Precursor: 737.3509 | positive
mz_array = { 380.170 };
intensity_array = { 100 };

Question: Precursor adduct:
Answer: [2M+Na]+
Question: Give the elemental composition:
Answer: C18H23N5O3
Question: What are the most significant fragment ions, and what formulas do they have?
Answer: 380.170 C18H23N5NaO3+
Question: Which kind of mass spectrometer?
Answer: Bruker timsTOF Pro 2
Question: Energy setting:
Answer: 20 eV
Question: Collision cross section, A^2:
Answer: 258.6
